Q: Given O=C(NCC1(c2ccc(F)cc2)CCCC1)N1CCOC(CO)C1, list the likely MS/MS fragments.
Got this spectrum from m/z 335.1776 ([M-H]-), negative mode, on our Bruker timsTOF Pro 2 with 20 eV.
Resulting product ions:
strong [30-100%]: 116.0722 [C5H10NO2-] 335.1764 [C18H24FN2O3-] 86.0603 [C4H8NO-]. medium [5-30%]: 237.1127.
Ion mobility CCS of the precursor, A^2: 180.1
